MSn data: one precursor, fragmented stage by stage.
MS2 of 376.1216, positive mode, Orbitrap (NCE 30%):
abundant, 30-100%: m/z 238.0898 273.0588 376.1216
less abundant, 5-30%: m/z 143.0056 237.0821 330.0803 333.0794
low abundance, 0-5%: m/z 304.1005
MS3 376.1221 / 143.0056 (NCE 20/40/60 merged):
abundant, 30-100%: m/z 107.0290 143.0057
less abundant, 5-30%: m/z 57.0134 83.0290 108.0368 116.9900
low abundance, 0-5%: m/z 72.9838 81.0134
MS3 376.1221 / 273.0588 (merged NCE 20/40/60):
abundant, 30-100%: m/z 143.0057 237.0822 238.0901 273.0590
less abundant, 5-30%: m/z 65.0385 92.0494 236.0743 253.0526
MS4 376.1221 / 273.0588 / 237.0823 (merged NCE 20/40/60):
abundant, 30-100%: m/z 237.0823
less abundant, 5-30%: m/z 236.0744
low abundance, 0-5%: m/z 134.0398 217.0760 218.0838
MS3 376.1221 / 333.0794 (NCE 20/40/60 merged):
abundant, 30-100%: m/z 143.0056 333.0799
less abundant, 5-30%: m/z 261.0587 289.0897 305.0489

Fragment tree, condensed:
C19H20ClFN3O2+, minus C12H15N3O2 gives C7H5ClF+
C19H20ClFN3O2+, minus C4H9NO2 gives C15H11ClFN2+, minus ClH gives C15H10FN2+
C19H20ClFN3O2+, minus C2H5N gives C17H15ClFN2O2+
Precursor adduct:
[M+H]+
Which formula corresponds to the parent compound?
C19H19ClFN3O2
Structural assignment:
CCOC(=O)N(C)Cc1nc2ccccc2n1Cc1c(F)cccc1Cl
